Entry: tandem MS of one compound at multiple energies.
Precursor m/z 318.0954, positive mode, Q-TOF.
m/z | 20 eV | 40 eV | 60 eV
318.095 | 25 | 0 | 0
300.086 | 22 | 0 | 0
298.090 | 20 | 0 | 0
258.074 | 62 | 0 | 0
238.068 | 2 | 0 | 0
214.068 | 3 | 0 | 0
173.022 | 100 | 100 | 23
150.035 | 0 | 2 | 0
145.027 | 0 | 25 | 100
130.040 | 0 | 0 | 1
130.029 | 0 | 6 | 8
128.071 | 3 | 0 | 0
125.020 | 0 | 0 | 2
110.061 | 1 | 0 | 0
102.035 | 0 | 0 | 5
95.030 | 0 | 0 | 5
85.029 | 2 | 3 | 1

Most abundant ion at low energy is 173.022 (C8H4F3O+); at high energy it is 145.027 (C7H4F3+).
ADDUCT	[M+H]+
FORMULA	C14H14F3NO4
SMILES	O=C(O)CC1CN(C(=O)c2ccccc2C(F)(F)F)CCO1
